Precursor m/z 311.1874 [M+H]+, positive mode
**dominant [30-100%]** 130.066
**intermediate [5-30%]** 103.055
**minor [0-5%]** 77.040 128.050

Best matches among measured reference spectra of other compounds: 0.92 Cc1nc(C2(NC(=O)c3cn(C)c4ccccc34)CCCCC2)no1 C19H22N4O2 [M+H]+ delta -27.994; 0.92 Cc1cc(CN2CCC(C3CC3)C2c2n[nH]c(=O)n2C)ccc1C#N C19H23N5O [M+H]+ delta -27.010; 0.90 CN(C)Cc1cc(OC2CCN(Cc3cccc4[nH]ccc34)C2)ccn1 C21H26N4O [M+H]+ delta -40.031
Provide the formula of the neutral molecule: C18H22N4O
Which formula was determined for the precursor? C18H23N4O+
Assigned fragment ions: 130.066 C9H8N+; 77.040 C6H5+
Can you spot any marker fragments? 77.040 = phenyl
Rings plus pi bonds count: 10
Structure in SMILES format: OC1CC(Cn2cccn2)CC1NCc1cccc2cc[nH]c12
Which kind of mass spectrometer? Bruker timsTOF Pro 2
Collision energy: 20/40/60 eV combined
Collision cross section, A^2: 172.6
